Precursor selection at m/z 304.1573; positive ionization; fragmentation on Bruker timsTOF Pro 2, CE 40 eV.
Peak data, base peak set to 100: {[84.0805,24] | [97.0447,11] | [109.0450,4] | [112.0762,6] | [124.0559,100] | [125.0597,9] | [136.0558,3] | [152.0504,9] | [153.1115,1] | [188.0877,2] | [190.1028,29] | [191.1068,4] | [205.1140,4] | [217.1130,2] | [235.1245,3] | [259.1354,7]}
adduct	[M+H]+
precursor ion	C15H19FN5O+
formula	C15H18FN5O
rdbe	9
smiles	NC(=O)C(c1ccc(F)cc1)N1CCCC1Cn1cncn1
name	2-(4-fluorophenyl)-2-{2-[(1H-1,2,4-triazol-1-yl)methyl]pyrrolidin-1-yl}acetamide
